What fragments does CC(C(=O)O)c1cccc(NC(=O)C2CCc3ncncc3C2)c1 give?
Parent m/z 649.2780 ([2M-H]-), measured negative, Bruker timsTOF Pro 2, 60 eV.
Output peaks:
peakList = [(120.081,0.17),(131.061,0.03),(133.077,0.02),(148.051,0.05),(159.057,0.05),(235.124,0.11),(237.140,0.06),(280.146,1.00)]
Ion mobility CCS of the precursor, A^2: 248.8
